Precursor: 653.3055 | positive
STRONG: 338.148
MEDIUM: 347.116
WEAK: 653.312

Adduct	[2M+Na]+
Neutral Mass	315.1583
Formula	C17H21N3O3
Precursor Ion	C34H42N6NaO6+
Fragments	338.148 C17H21N3NaO3+
Instrument	Bruker timsTOF Pro 2
Collision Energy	20 eV
Ccs	250.8
